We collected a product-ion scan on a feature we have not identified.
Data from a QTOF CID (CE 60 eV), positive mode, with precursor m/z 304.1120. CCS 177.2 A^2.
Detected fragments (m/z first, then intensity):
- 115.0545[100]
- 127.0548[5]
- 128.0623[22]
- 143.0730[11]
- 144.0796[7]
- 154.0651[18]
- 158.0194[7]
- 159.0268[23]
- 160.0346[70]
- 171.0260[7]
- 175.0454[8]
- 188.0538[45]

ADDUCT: [M+H]+
NEUTRAL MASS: 303.1041
PRECURSOR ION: C15H18N3O2S+
FRAGMENTS: 188.0538 C11H10NS+, 160.0346 C10H8S+, 159.0268 C10H7S+
FORMULA: C15H17N3O2S
RDBE: 9
GROUPS: amide, aniline nitrogen, urea, benzene ring, thiophene
SMILES: CCNC(=O)NC(=O)CNc1cccc(-c2ccsc2)c1
NAME: 3-ethyl-1-(2-{[3-(thiophen-3-yl)phenyl]amino}acetyl)urea
